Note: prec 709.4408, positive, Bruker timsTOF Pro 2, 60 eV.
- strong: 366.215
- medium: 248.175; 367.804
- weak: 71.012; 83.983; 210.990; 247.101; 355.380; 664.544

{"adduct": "[2M+Na]+", "formula": "C20H29N3O2", "fragments": "366.215 C20H29N3NaO2+; 248.175 C14H22N3O+", "groups": "amide, tertiary amine, benzene ring, piperidine, piperazine", "smiles": "CCC1CN2CCCCC2CN1C(=O)CNC(=O)Cc1ccccc1", "name": "N-(2-{3-ethyl-octahydro-1H-pyrido[1,2-a]pyrazin-2-yl}-2-oxoethyl)-2-phenylacetamide"}
